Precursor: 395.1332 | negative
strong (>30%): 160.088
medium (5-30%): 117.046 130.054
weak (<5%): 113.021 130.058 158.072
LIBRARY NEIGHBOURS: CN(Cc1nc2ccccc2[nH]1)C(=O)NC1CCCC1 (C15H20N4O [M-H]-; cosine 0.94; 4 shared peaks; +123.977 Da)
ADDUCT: [M-H]-
CANDIDATE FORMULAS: C12H21FN6O8 (0.0 ppm), C17H30Cl2N2O2S (-0.1 ppm), C21H18F2N4O2 (+1.8 ppm), C11H24F4N6OS2 (+3.9 ppm); 151 CHNOPSFCl formulas within 10 ppm
FORMULA: C21H18F2N4O2
FRAGMENTS: 160.088 C9H10N3-, 130.054 C8H6N2-, 117.046 C7H5N2-, 113.021 C6H3F2-
GROUPS: amide, benzene ring, imidazole, aryl fluoride
SMILES: CN(Cc1nc2ccccc2[nH]1)C(=O)CCc1ncc(-c2c(F)cccc2F)o1
NAME: N-[(1H-1,3-benzodiazol-2-yl)methyl]-3-[5-(2,6-difluorophenyl)-1,3-oxazol-2-yl]-N-methylpropanamide
INSTRUMENT: Bruker timsTOF Pro 2
COLLISION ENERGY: 40 eV
CCS: 190.1
